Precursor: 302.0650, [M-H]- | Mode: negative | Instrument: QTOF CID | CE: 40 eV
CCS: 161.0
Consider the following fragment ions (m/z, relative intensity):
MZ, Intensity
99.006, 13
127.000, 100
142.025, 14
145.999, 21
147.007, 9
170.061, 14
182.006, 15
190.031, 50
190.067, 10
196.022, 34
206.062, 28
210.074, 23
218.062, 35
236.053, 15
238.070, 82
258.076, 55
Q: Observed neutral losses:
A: CO2 (carbon dioxide) to 258.076
Q: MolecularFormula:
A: C13H12F3NO4
Q: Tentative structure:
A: O=C(O)C1CCCCN1C(=O)c1cc(F)c(F)c(O)c1F
Q: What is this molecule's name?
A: 1-(2,4,5-trifluoro-3-hydroxybenzoyl)piperidine-2-carboxylic acid
